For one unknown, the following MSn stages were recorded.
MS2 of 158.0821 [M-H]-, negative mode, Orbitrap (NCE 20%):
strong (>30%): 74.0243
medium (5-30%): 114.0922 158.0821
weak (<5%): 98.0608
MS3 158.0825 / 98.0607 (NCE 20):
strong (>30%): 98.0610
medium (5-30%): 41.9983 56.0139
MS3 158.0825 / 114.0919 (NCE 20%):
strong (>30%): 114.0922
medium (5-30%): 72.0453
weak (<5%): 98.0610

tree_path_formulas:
C7H12NO3-, minus C2H4O2 gives C5H8NO-
C7H12NO3-, minus CO2 gives C6H12NO-
{"formula": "C7H13NO3", "class": "Organic acids and derivatives > Carboxylic acids and derivatives > Amino acids, peptides, and analogues", "np_class": "Amino acids and Peptides > Small peptides > Dipeptides", "name": "N-Isovaleroylglycine", "smiles": "CC(C)CC(=O)NCC(=O)O"}
